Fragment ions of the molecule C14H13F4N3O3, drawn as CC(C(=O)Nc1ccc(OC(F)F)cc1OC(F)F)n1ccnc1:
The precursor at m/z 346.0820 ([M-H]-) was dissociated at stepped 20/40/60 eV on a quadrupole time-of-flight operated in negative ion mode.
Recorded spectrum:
mz,intensity
106.029,18
116.014,11
126.036,4
134.024,4
136.020,4
154.031,17
164.015,10
174.038,100
184.022,34
278.075,6
296.086,81
346.083,51
CCS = 184.2
